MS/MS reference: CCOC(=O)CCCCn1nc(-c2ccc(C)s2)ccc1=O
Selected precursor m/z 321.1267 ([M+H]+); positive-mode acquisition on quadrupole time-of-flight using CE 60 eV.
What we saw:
strong, over 30%:
80.014 [C4H2NO+], 114.038, 126.038, 134.019, 135.027, 143.061, 148.022, 149.030, 150.038, 172.064, 177.044, 178.031, 193.044 [C9H9N2OS+]
medium, 5 to 30%:
81.058, 97.011 [C5H5S+], 124.023, 151.031 [C7H7N2S+], 189.013 [C9H5N2OS+], 190.019 [C9H6N2OS+], 205.044 [C10H9N2OS+]
Ion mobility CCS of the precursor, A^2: 176.2
